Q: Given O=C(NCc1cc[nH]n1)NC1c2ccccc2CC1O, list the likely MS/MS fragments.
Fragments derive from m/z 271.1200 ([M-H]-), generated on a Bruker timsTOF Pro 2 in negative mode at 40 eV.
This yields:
# ABUNDANT, > 30 %
96.057 [C4H6N3-]
# LESS ABUNDANT, 5–30 %
67.031 [C3H3N2-],148.076 [C9H10NO-]
# LOW ABUNDANCE, ≤ 5 %
80.038 [C4H4N2-],130.066 [C9H8N-],146.061 [C9H8NO-]
